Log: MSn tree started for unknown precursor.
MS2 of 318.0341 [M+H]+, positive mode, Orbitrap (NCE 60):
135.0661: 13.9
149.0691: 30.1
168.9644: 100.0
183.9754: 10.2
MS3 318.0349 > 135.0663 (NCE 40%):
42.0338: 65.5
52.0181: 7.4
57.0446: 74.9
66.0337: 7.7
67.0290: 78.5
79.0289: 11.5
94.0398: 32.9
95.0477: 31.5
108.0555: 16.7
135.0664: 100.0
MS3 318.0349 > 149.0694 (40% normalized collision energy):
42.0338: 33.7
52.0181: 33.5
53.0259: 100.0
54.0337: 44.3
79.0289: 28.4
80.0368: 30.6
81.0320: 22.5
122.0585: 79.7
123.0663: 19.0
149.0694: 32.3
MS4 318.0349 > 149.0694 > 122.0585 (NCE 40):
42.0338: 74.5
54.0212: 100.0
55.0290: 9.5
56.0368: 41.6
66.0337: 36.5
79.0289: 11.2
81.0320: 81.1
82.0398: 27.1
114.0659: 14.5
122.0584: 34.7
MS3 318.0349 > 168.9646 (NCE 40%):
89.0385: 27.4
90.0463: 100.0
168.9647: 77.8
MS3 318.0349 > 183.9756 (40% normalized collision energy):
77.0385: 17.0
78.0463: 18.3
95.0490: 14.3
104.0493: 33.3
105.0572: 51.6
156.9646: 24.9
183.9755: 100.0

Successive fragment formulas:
C13H13BrN5+ -(C7H6BrN)-> C6H7N4+
C13H13BrN5+ -(C7H6Br)-> C6H7N5+ -(CHN)-> C5H6N4+
C13H13BrN5+ -(C6H7N5)-> C7H6Br+
C13H13BrN5+ -(C6H6N4)-> C7H7BrN+
Molecular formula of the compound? C13H12BrN5. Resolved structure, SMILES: Cc1nnc2ccc(NCc3ccc(Br)cc3)nn12.
